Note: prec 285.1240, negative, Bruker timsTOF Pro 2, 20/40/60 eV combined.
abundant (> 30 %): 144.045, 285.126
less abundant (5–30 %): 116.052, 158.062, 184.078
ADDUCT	[M-H]-
NEUTRAL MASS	286.1317
FORMULA	C16H18N2O3
FRAGMENTS	144.045 C9H6NO-; 116.052 C8H6N-
SMILES	CC1CN(C(=O)c2cc3ccccc3c(=O)[nH]2)CC(C)O1
NAME	3-[(2R,6S)-2,6-dimethylmorpholine-4-carbonyl]-1,2-dihydroisoquinolin-1-one
